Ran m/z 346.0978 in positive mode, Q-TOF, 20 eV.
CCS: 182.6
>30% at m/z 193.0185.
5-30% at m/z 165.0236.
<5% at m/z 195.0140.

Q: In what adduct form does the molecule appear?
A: [M+H]+
Q: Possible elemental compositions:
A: C9H21Cl2N7OS (0.0 ppm), C15H13ClFN7 (+0.1 ppm), C15H15N5O3S (+2.8 ppm), C19H17ClFNO2 (-7.7 ppm), C14H14F3N3O4 (-9.0 ppm); 87 CHNOPSFCl formulas within 10 ppm
Q: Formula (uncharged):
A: C15H15N5O3S
Q: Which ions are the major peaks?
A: 193.0185 C7H5N4OS+, 165.0236 C6H5N4S+
Q: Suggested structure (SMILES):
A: COc1ccc(NC(=O)CSc2ncnc3[nH]cnc23)cc1OC
